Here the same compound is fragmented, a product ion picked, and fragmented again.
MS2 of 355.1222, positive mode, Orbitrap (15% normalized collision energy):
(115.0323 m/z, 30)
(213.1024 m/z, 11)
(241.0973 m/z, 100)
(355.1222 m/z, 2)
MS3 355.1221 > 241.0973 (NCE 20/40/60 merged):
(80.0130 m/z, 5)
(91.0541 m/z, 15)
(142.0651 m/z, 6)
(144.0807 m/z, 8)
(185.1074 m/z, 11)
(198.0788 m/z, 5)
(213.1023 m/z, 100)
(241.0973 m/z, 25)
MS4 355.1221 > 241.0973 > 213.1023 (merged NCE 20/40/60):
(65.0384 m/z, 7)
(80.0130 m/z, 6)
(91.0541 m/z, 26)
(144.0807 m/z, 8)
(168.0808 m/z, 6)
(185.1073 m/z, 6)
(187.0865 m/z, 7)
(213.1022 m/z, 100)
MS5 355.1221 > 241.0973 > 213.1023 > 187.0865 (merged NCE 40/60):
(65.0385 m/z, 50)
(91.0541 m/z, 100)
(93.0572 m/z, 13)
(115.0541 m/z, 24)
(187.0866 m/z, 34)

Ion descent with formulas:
C18H19N4O2S+ -(C4H6N2S)-> C14H13N2O2+ -(CO)-> C13H13N2O+ -(C2H2)-> C11H11N2O+
Precursor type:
[M+H]+
Q: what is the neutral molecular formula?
C18H18N4O2S
What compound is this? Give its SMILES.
c1(=O)ccc(-c2ccc(C)cc2)nn1C(C)C(=O)Nc1ncc(C)s1
